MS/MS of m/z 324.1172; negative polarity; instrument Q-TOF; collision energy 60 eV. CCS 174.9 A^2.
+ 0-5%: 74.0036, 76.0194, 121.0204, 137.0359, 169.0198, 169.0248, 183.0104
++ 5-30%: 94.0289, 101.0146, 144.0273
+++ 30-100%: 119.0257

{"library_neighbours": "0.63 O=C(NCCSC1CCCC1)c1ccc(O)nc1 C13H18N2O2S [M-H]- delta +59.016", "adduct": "[M-H]-", "formula": "C15H17F2N3O3", "fragments": "144.0273 C6H4F2NO-, 101.0146 C6HN2-, 94.0289 C5H4NO-", "smiles": "C1CCC2NC(=O)CC2(NC(=O)c2ccc(OC(F)F)nc2)C1"}
